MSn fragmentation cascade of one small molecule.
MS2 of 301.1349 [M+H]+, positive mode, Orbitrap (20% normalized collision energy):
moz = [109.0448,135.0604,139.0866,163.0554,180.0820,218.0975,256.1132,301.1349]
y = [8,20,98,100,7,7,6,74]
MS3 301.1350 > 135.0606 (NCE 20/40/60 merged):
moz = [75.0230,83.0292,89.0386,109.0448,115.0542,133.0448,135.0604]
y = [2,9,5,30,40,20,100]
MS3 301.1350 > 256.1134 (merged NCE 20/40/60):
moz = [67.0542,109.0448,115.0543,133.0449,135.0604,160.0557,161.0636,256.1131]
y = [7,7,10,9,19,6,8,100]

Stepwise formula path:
C17H18FN2O2+ -(C8H10N2O2)-> C9H8F+
C17H18FN2O2+ -(CH3NO)-> C16H15FNO+
{"formula": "C17H17FN2O2", "smiles": "O=C(Nc1noc2c1CCCC2)C1CC1c1ccc(F)cc1", "name": "2-(4-fluorophenyl)-N-(4,5,6,7-tetrahydro-1,2-benzoxazol-3-yl)cyclopropane-1-carboxamide"}
